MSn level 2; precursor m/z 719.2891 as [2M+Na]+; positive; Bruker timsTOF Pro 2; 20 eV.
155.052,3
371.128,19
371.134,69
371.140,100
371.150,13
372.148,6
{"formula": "C18H21FN2O4", "precursor_ion": "C36H42F2N4NaO8+"}
